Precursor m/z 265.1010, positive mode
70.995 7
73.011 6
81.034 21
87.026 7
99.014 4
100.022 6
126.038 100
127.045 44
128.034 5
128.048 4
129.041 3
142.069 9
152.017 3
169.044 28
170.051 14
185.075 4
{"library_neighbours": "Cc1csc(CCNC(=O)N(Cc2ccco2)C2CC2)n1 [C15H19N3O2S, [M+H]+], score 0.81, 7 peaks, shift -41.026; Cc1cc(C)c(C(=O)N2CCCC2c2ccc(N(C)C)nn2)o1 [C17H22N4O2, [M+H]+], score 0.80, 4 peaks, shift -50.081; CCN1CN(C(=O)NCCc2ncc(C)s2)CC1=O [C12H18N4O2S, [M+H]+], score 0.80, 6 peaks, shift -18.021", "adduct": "[M+H]+", "neutral_mass": "264.0932", "formula": "C13H16N2O2S", "fragments": "185.075 C8H13N2OS+; 169.044 C7H9N2OS+; 142.069 C7H12NS+; 127.045 C6H9NS+; 126.038 C6H8NS+; 100.022 C4H6NS+; 99.014 C4H5NS+; 81.034 C5H5O+", "groups": "amide, furan, thiazole", "smiles": "Cc1nc(C(C)C)sc1C(=O)NCc1ccco1", "instrument": "Bruker timsTOF Pro 2", "collision_energy": "60 eV", "ccs": "164.9"}
